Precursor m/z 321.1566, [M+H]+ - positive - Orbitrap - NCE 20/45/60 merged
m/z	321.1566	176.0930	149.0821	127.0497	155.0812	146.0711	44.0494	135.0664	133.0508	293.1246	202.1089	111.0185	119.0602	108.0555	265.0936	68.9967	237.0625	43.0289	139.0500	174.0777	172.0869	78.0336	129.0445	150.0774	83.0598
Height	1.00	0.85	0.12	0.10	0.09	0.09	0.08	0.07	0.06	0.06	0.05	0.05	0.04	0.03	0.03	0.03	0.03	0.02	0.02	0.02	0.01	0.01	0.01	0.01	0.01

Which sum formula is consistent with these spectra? C16H16N8
Structure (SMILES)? Cn1cnc2c(N3CCN(c4cnccc4C#N)CC3)ncnc21
